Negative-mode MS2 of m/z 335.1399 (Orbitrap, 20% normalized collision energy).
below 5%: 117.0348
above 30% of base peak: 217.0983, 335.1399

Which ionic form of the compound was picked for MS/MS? [M-H]-. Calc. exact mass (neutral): 336.1474. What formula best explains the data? C20H20N2O3. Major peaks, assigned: 217.0983 C12H13N2O2-; 117.0348 C8H5O-. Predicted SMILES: CC(C)CC(=O)Nc1ccc(NC(=O)c2cc3ccccc3o2)cc1.
